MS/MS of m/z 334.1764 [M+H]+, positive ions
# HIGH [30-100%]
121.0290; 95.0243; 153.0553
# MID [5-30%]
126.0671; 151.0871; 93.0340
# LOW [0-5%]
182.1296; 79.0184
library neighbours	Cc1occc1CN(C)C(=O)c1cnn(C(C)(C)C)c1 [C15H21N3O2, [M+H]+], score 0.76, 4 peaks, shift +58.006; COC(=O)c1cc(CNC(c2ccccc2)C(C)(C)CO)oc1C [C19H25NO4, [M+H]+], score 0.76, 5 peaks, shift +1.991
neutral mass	333.1689
formula	C17H23N3O4
fragments	153.0553 C8H9O3+, 151.0871 C8H11N2O+, 126.0671 C5H8N3O+, 121.0290 C7H5O2+, 95.0243 C4H3N2O+
smiles	COC(=O)c1cc(CN(C)C(=O)c2cnn(C(C)(C)C)c2)oc1C
instrument	Bruker timsTOF Pro 2
collision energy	40 eV
ccs	186.9
